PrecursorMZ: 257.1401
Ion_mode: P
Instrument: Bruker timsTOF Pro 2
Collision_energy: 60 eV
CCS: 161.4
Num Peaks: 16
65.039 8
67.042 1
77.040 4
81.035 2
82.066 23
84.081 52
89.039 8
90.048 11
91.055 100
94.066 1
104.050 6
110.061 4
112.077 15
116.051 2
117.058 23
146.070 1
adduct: [M+H]+
neutral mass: 256.1324
precursor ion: C14H17N4O+
fragments: 112.077 C6H10NO+, 110.061 C6H8NO+, 84.081 C5H10N+, 82.066 C5H8N+, 77.040 C6H5+, 65.039 C5H5+
diagnostic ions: 84.081 = tetrahydropyridinium (piperidine type), 77.040 = phenyl
formula: C14H16N4O
rdbe: 9
groups: lactam, benzene ring
smiles: CN1CCCC(n2cc(-c3ccccc3)nn2)C1=O
